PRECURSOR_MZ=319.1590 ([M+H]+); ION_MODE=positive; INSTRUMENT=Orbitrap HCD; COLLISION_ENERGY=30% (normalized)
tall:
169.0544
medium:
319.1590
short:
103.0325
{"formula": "C16H22N4OS", "smiles": "Cc1ccc(C(C)C)c(OCCSc2nc(N)cc(N)n2)c1"}
